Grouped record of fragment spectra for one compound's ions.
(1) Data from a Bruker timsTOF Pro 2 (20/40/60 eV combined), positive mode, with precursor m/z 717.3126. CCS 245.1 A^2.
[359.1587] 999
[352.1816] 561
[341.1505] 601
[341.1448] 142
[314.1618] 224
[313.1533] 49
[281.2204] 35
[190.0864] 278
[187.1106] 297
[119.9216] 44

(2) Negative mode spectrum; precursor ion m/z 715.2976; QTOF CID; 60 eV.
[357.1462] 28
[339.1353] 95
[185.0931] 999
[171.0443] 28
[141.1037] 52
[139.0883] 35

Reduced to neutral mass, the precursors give 358.1527 from 717.3126 as [2M+H]+, 358.1524 from 715.2976 as [2M-H]-.
Predicted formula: C19H22N2O5
Q: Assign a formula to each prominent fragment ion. from the [2M+H]+ precursor, 359.1587 C19H23N2O5+, 341.1505 C19H21N2O4+, 313.1533 C18H21N2O3+, 190.0864 C11H12NO2+
Annotation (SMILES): CNC(=O)C1CCC(C(=O)O)N(C(=O)Cc2coc3cc(C)ccc23)C1
